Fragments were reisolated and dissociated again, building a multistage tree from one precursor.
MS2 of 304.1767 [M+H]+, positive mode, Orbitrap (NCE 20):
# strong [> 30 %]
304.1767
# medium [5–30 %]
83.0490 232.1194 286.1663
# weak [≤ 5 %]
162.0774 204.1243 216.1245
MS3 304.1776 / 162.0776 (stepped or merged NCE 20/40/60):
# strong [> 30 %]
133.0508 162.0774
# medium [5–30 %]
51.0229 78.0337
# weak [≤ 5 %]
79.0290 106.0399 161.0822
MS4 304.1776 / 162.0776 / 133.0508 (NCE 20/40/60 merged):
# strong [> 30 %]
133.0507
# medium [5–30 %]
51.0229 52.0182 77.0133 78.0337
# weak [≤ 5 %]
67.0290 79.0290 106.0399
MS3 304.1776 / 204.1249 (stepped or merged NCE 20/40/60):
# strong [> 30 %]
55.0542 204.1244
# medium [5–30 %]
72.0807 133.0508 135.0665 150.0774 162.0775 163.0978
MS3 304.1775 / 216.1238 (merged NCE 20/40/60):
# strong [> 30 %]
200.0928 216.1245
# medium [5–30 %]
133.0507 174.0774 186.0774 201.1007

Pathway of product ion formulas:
C15H22N5O2+, minus C8H14O2 gives C7H8N5+, minus CH3N gives C6H5N4+
C15H22N5O2+, minus C5H8O2 gives C10H14N5+
C15H22N5O2+, minus C4H8O2 gives C11H14N5+
Molecular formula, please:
C15H21N5O2
What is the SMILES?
Cn1ncc2c(N3CC(C)(C)OC4(CCOC4)C3)ncnc21
